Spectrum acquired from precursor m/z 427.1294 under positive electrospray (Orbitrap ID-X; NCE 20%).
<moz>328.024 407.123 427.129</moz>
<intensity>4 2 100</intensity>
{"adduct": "[M+H]+", "neutral_mass": "426.1225", "formula": "C20H21F3N2O3S", "rdbe": "10", "smiles": "O=C(c1ccc(NS(=O)(=O)c2cccc(C(F)(F)F)c2)cc1)N1CCCCCC1"}
